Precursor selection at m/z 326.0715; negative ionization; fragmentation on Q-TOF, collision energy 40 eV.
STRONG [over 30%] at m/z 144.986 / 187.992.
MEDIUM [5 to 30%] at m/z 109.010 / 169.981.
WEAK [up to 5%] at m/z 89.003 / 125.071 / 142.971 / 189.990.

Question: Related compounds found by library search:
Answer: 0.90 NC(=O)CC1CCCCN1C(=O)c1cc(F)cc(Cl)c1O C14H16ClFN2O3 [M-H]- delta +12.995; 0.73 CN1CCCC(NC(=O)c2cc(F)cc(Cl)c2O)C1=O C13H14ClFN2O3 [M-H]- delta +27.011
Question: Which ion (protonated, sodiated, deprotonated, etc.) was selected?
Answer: [M-H]-
Question: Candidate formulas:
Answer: C14H15ClFN3O3 (+0.5 ppm), C13H20Cl2FNO3 (-5.0 ppm), C8H15F5N3O3P (+5.1 ppm), C15H18FNO2S2 (+7.6 ppm), C17H11F2N3O2 (-9.7 ppm); 68 CHNOPSFCl formulas within 10 ppm
Question: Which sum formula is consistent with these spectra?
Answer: C14H15ClFN3O3
Question: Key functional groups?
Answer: amide; phenol; benzene ring; aryl fluoride; aryl chloride
Question: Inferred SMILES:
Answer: CC(C)c1noc(CCNC(=O)c2cc(F)cc(Cl)c2O)n1
